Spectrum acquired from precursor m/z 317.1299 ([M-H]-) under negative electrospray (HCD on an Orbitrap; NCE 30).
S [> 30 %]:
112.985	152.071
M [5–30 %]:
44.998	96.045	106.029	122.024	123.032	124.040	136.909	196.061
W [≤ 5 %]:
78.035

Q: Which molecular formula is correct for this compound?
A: C17H19FN2O3
Q: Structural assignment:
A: c1c(C(=O)NCCc2ccc(F)cc2)n(C)cc(OCC)c1=O
